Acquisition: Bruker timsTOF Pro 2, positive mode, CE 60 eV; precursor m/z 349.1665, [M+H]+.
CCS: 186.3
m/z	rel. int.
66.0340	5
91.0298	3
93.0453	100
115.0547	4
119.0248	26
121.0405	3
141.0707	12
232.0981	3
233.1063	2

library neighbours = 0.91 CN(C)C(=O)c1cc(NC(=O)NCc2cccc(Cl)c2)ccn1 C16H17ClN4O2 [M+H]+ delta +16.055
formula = C20H20N4O2
fragments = 141.0707 C11H9+, 121.0405 C6H5N2O+, 119.0248 C6H3N2O+, 93.0453 C5H5N2+
groups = amide; urea; benzene ring; pyridine
smiles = CN(C)C(=O)c1cc(NC(=O)NCc2ccc3ccccc3c2)ccn1
